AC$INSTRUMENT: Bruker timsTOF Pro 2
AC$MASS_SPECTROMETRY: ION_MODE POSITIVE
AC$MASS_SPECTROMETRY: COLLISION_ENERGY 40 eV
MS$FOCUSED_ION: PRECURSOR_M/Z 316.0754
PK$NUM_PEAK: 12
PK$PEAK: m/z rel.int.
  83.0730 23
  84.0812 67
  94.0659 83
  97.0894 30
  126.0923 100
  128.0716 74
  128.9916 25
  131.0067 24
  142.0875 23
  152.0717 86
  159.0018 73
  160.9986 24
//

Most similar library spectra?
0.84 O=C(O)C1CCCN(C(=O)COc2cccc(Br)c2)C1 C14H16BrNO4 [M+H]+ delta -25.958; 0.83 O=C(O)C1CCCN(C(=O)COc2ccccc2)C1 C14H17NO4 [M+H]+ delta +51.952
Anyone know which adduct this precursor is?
[M+H]+
Empirical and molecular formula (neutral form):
C14H15ClFNO4
The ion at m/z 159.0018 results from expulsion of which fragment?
C7H11NO3
Substructure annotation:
carboxylic acid; amide; benzene ring; piperidine; aryl fluoride; aryl chloride
What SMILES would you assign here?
C1CC(C(=O)O)CN(C(=O)COc2ccc(F)c(Cl)c2)C1
Common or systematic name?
1-[2-(3-chloro-4-fluorophenoxy)acetyl]piperidine-3-carboxylic acid
